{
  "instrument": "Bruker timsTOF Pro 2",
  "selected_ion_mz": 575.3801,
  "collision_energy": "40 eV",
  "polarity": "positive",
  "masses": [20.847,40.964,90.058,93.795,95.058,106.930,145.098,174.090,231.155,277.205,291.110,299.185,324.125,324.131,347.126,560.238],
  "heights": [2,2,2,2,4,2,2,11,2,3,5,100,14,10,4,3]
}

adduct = [2M+Na]+
formula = C15H24N4O
fragments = 299.185 C15H24N4NaO+
smiles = CN(Cc1ccn(C)n1)C(=O)NC(C1CCC1)C1CC1
name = 3-[cyclobutyl(cyclopropyl)methyl]-1-methyl-1-[(1-methyl-1H-pyrazol-3-yl)methyl]urea
